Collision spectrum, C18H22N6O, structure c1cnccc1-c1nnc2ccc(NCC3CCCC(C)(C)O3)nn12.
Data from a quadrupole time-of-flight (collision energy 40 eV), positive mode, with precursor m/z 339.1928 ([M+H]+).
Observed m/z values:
109.1013 193
169.0636 110
198.0776 140
212.0804 117
213.0885 337
225.0887 696
251.1040 132
253.1200 148
321.1833 285
339.1932 999
Ion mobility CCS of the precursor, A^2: 191.7
